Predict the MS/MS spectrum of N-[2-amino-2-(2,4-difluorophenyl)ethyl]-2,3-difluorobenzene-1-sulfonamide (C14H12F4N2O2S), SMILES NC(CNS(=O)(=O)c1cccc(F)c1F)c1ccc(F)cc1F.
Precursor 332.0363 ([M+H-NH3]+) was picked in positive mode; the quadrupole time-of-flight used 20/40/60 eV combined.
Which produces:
154.047 = 100%
113.020 = 96%
127.036 = 61%
176.982 = 46%
332.035 = 25%
141.026 = 18%
134.040 = 7%
63.023 = 5%
153.039 = 4%
101.020 = 4%
93.014 = 4%
129.015 = 4%
140.030 = 3%
107.028 = 3%
132.990 = 3%
62.016 = 2%
Collision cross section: 163.0
